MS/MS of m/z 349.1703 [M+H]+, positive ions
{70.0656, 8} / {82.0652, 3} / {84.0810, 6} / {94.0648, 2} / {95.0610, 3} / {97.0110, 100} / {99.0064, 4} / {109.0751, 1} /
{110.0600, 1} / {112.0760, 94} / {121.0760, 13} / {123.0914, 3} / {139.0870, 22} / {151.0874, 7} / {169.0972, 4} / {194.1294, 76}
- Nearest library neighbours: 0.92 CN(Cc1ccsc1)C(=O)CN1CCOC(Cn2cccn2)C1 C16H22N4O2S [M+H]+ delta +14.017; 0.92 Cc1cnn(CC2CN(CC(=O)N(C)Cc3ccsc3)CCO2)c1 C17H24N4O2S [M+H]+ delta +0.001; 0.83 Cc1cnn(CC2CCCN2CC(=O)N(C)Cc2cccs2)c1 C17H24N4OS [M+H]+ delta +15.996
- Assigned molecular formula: C17H24N4O2S
- Main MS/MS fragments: 194.1294 C10H16N3O+, 139.0870 C7H11N2O+, 121.0760 C7H9N2+, 112.0760 C6H10NO+, 97.0110 C5H5S+
- Identify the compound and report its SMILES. N(C)(Cc1cccs1)C(=O)CN1CCOC(Cn2cc(C)cn2)C1
- Name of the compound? N-methyl-2-{2-[(4-methyl-1H-pyrazol-1-yl)methyl]morpholin-4-yl}-N-[(thiophen-2-yl)methyl]acetamide
- Instrument: Bruker timsTOF Pro 2
- Collision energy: 40 eV
- Collision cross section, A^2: 181.6
